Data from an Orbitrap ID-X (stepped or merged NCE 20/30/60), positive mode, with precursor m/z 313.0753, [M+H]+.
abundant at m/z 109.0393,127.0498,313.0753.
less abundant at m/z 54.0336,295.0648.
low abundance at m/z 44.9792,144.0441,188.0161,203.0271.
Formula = C15H12N4O2S
Smiles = Cn1ccc(C(=O)Nc2nc3c(s2)COc2ccccc2-3)n1
